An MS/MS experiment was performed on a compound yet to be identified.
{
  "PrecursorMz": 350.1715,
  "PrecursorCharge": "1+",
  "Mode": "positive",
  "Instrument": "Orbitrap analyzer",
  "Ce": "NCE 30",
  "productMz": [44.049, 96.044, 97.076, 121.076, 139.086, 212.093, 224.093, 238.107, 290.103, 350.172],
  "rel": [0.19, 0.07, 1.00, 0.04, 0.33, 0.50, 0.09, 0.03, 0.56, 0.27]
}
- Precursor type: [M+H]+
- Neutral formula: C18H19N7O
- Resolved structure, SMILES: c1nn(-c2ccccc2)c2ncnc(N3CC4(CC(=O)NCCN4)C3)c12
